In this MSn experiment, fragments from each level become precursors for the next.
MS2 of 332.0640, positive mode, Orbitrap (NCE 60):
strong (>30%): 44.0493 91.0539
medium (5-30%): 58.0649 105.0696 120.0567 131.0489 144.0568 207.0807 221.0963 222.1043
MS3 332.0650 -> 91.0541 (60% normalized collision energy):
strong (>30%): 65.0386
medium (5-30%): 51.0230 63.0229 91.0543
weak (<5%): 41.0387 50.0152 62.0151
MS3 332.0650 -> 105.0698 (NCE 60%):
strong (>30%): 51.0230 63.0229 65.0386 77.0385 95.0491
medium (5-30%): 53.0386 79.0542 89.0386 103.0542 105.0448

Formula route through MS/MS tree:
C17H19BrNO+ -(C10H12BrNO)-> C7H7+
C17H19BrNO+ -(C9H10BrNO)-> C8H9+
Adduct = [M+H]+
Formula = C17H18BrNO
Class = Organoheterocyclic compounds > Benzazepines
Smiles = CN1CCc2cc(Br)c(O)cc2C(c2ccccc2)C1
